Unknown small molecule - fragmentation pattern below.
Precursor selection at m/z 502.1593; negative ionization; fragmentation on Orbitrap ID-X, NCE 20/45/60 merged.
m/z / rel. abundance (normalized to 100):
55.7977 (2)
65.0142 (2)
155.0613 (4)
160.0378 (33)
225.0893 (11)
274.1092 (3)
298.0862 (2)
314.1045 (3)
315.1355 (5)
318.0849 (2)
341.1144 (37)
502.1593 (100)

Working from [M-H]-: M = 502.1593 + 1.0073 = 503.1666 Da.
183 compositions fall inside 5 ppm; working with C26H20F3N7O (-3.1 ppm; RDBE 19).
The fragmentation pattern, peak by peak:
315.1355 C18H15N6-, loss of C8H4F3NO
225.0893 C11H9N6-, loss of C15H10F3NO
Annotation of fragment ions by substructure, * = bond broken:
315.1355 *c1ccc(C)c(Nc2nc(-c3cccnc3)nc3c2cnn3C)c1
225.0893 *Nc1nc(-c2cccnc2)nc2c1cnn2C
Identity: NVP-BHG712, C26H20F3N7O, structure Cc1ccc(C(=O)Nc2cccc(C(F)(F)F)c2)cc1Nc1nc(-c2cccnc2)nc2c1cnn2C.
